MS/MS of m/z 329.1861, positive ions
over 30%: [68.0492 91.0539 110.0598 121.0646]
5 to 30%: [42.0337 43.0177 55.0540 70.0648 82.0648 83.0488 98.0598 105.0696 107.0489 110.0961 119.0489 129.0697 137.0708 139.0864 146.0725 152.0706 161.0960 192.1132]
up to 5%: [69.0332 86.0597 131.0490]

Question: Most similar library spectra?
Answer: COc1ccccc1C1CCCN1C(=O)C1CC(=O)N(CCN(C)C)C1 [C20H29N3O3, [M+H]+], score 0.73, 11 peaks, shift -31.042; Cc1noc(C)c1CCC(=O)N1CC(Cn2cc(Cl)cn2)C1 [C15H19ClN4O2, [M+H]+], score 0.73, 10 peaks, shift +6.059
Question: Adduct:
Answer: [M+H]+
Question: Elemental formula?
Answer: C19H24N2O3
Question: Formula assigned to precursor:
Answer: C19H25N2O3+
Question: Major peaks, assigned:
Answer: 161.0960 C11H13O+, 146.0725 C10H10O+, 121.0646 C8H9O+, 110.0598 C6H8NO+, 91.0539 C7H7+, 82.0648 C5H8N+, 68.0492 C4H6N+, 43.0177 C2H3O+
Question: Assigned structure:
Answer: COc1ccc(C2CCN(C(=O)CCc3c(C)noc3C)C2)cc1
Question: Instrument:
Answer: Orbitrap ID-X
Question: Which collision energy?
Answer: NCE 60%
